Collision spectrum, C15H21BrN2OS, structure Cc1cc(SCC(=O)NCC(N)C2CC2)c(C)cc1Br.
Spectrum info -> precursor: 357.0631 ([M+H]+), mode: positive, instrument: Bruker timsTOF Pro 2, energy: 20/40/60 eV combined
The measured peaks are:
strong (>30%): 340.0371 150.0504 84.0816
medium (5-30%): 149.0423 228.9688 357.0642 67.0552 135.0269
weak (<5%): 178.0449 82.0657 285.9908
Ion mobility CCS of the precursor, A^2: 170.1
